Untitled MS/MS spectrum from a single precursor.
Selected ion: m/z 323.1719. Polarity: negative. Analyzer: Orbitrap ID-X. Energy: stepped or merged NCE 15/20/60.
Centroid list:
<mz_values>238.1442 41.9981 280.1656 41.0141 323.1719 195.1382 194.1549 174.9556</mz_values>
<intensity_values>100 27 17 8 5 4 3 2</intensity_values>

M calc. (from [M-H]-): 323.1719 + 1.0073 = 324.1792 Da
Of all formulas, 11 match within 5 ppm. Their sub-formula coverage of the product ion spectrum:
C15H32O3S2 -0.3 ppm, 62%
C10H25ClN8O2 +0.9 ppm, 97%
C13H26F2N4OS -1.1 ppm, 99%
C9H25N8O3P +1.4 ppm, 99%
C15H24N4O4 -1.8 ppm, 99%
Rather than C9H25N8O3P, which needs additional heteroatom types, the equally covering C15H24N4O4 is selected (-1.8 ppm, RDBE 6).
Peak-by-peak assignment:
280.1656 C14H22N3O3-, loss of isocyanic acid (CHNO)
195.1382 C12H19O2-, loss of C3H4N4O2
194.1549 C12H20NO-, loss of C3H3N3O3
41.9981 CNO-, loss of C14H23N3O3; cyanate
41.0141 CHN2-, loss of C14H22N2O4
ID: NC(=O)c1noc(C(CCCC2CCCCC2)CC(=O)NO)n1  FORMULA: C15H24N4O4
